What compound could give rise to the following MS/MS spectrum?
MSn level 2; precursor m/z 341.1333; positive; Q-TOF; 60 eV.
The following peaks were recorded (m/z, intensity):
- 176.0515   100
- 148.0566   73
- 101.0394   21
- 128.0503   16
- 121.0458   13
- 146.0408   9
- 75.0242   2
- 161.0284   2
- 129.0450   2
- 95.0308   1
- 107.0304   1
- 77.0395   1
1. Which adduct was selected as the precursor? [M+H]+
2. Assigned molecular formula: C16H21FN2O3S
3. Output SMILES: CCS(=O)(=O)CC(C)N(C)C(=O)c1cn(C)c2ccc(F)cc12
